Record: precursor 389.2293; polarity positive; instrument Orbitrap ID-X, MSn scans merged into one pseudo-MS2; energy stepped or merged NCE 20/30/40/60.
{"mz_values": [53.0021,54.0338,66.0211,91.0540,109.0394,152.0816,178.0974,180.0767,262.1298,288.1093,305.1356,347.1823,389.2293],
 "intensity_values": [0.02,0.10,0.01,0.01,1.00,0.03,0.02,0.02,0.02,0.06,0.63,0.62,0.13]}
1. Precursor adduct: [M+H]+
2. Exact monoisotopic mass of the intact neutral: 388.2223
3. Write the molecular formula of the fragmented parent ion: C19H29N6O3+
4. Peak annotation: 347.1823 C16H23N6O3+; 305.1356 C13H17N6O3+; 288.1093 C13H14N5O3+; 152.0816 C7H10N3O+; 109.0394 C5H5N2O+; 54.0338 C3H4N+
5. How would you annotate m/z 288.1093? C13H14N5O3+
6. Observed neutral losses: C3H6 (propene) to 347.1823
7. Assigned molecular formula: C19H28N6O3
8. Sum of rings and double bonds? 9
9. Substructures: amide, piperazine, pyrazole, pyrimidine
10. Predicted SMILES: CC(C)n1c(N2CCN(C(=O)c3ccnn3C)CC2)cc(=O)n(C(C)C)c1=O
